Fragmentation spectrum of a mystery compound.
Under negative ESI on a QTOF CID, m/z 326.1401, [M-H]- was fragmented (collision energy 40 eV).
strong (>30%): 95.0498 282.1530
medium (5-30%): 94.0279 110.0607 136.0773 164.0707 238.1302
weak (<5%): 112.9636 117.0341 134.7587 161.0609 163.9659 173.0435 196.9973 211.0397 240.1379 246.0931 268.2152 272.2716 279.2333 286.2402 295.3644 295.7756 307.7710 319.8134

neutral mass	327.1471
precursor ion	C19H20NO4-
fragments	164.0707 C9H10NO2-, 136.0773 C8H10NO-, 110.0607 C6H8NO-, 95.0498 C6H7O-, 94.0279 C5H4NO-
formula	C19H21NO4
rdbe	10
groups	carboxylic acid; amide; benzene ring; piperidine; furan
name	1-(4,5-dimethylfuran-2-carbonyl)-4-phenylpiperidine-4-carboxylic acid
smiles	Cc1cc(C(=O)N2CCC(C(=O)O)(c3ccccc3)CC2)oc1C
